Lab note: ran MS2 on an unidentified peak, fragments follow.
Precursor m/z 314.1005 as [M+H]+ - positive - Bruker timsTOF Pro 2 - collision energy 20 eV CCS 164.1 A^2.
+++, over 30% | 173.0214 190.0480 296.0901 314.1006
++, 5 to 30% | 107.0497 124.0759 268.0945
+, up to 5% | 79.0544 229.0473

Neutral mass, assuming [M+H]+: 314.1005 - 1.0073 = 313.0932 Da.
Elemental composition C15H14F3NO3 (+2.1 ppm, RDBE 8), picked from 53 formulas within 10 ppm.
Fragment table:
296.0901 C15H13F3NO2+, loss of water (H2O)
268.0945 C14H13F3NO+, loss of formic acid (or H2O + CO) (CH2O2)
190.0480 C8H7F3NO+, loss of C7H8O2
173.0214 C8H4F3O+, loss of C7H11NO2
124.0759 C7H10NO+, loss of C8H5F3O2
Explained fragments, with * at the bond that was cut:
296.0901 *C(=O)C1CC2CCC1N2C(=O)c1ccc(C(F)F)cc1F
268.0945 *C1CC2CCC1N2C(=O)c1ccc(C(F)F)cc1F
190.0480 *N(*)C(=O)c1ccc(C(F)F)cc1F
173.0214 *C(=O)c1ccc(C(F)F)cc1F
We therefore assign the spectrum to O=C(O)C1CC2CCC1N2C(=O)c1ccc(C(F)F)cc1F, a compound of formula C15H14F3NO3.
